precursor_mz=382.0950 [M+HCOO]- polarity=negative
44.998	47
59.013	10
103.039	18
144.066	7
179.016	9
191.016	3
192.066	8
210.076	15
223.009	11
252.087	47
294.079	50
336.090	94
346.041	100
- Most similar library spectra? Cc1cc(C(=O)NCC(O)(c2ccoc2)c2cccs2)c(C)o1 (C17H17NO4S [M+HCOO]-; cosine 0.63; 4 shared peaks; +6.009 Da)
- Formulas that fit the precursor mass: C8H18ClF2N5O5 (+1.0 ppm), C13H17F2NO7 (-1.5 ppm), C10H17F2N7S2 (+3.9 ppm), C16H19NO5S (-4.7 ppm); 38 CHNOPSFCl formulas within 5 ppm
- Best-fit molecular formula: C16H19NO5S
- Top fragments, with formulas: 336.090 C16H18NO5S-, 294.079 C14H16NO4S-, 252.087 C12H14NO5-, 210.076 C10H12NO4-, 192.066 C10H10NO3-, 179.016 C9H7O2S-, 59.013 C2H3O2-, 44.998 CHO2-
- Instrument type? Orbitrap ID-X
- Collision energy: NCE 15%
